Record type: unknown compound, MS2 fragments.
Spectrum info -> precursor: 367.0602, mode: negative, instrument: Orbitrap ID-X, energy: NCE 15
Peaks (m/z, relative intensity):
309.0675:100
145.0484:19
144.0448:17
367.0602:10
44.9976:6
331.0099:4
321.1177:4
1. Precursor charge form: [M+Cl]-
2. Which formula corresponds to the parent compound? C13H12F4N4O2
3. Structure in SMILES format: c1cc(F)ccc1CNC(=O)Cn1nc(C(F)(F)F)n(C)c1=O
